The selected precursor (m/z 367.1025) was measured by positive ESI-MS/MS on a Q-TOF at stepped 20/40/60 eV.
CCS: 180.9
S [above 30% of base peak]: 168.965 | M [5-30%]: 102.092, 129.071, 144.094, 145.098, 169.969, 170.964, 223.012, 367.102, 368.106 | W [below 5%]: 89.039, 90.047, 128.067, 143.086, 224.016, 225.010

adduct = [M+H]+
fragments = 223.012 C11H12Br+; 168.965 C7H6Br+; 145.098 C6H13N2O2+; 144.094 C11H12+; 102.092 C5H12NO+
formula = C17H23BrN2O2
rdbe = 7
smiles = N(C(=O)N1CCOCC1C)C(c1ccc(Br)cc1)C1CCC1
